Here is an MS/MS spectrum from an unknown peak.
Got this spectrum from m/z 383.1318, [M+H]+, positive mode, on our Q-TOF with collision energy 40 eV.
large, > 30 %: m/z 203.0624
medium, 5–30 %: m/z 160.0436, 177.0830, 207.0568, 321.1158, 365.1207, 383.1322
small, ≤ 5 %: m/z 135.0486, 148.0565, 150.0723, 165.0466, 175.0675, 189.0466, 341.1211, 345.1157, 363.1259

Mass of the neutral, [M+H]+ basis: 383.1318 - 1.0073 = 382.1245 Da
A 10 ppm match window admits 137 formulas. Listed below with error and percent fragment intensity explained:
C21H20FN2O2P -0.3 ppm, 100%
C11H18F3N8O2P +0.7 ppm, 100%
C20H16F2N4O2 +1.0 ppm, 99%
C17H17F3N4O3 -2.0 ppm, 99%
Fragments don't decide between C20H16F2N4O2 and C21H20FN2O2P here. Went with C20H16F2N4O2 (+1.0 ppm, RDBE 14).
Going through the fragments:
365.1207 C20H15F2N4O+, loss of water (H2O)
363.1259 C20H16FN4O2+, loss of hydrogen fluoride (FH)
207.0568 C10H8FN2O2+, loss of C10H9FN2
160.0436 C9H5FN2+, loss of C11H12FN2O2
Assign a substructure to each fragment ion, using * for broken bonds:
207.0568 *C(=O)Nc1cc2c(cc1F)NC(=O)CC2
160.0436 *c1ccn(-c2ccc(F)cc2*)n1
So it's Cc1cc(F)ccc1-n1ccc(C(=O)Nc2cc3c(cc2F)NC(=O)CC3)n1, which fits C20H16F2N4O2.
